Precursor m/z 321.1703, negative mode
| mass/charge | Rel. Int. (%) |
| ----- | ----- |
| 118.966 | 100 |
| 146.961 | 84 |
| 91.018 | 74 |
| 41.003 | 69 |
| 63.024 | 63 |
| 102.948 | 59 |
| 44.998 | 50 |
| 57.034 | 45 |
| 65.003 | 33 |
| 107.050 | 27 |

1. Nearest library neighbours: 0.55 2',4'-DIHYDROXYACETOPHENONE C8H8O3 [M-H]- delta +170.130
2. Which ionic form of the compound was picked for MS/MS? [M-H]-
3. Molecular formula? C18H26O5
4. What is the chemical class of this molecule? Macrolides and analogues
5. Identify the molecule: Zeranol
6. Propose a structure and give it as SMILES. CC1CCCC(O)CCCCCc2cc(O)cc(O)c2C(=O)O1
7. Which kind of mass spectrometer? Orbitrap ID-X
8. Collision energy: NCE 60%
